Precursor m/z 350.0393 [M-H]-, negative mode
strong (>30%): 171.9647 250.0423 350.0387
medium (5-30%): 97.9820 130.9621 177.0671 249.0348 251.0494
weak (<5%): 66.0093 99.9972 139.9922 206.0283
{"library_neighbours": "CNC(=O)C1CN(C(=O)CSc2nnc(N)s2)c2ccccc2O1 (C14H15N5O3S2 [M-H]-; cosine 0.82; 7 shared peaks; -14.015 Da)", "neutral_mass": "351.0460", "formula": "C13H13N5O3S2", "fragments": "251.0494 C11H11N2O3S-; 250.0423 C6H12N5O2S2-; 171.9647 C4H2N3OS2-", "groups": "amide, thioether, benzene ring", "smiles": "NC(=O)C1CN(C(=O)CSc2nnc(N)s2)c2ccccc2O1", "name": "4-{2-[(5-amino-1,3,4-thiadiazol-2-yl)sulfanyl]acetyl}-3,4-dihydro-2H-1,4-benzoxazine-2-carboxamide", "instrument": "Bruker timsTOF Pro 2", "collision_energy": "20 eV", "ccs": "172.2"}
